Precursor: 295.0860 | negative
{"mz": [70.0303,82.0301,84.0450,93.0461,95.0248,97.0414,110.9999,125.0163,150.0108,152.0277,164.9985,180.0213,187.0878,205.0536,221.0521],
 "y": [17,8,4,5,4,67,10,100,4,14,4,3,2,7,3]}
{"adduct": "[M-H]-", "candidate_formulas": "C14H17ClN2O3 (+1.7 ppm), C10H15F3N4OS (+4.8 ppm), C7H11F3N8O2 (-8.2 ppm); 42 CHNOPSFCl formulas within 10 ppm", "formula": "C14H17ClN2O3", "smiles": "O=C(O)CCN1CCN(Cc2ccc(Cl)cc2)C(=O)C1", "name": "3-{4-[(4-chlorophenyl)methyl]-3-oxopiperazin-1-yl}propanoic acid", "instrument": "Bruker timsTOF Pro 2", "collision_energy": "40 eV", "ccs": "173.8"}
